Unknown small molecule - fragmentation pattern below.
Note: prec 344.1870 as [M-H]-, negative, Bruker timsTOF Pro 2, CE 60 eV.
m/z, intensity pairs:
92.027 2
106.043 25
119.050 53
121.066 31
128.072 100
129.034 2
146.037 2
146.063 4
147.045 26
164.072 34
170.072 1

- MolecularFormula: C20H27NO4
- Detected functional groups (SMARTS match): carboxylic acid; amide; benzene ring; pyrrolidine
- Give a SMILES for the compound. N1(C(=O)CCc2cccc(OC3CCCC3)c2)CCC(C)(C(=O)O)C1
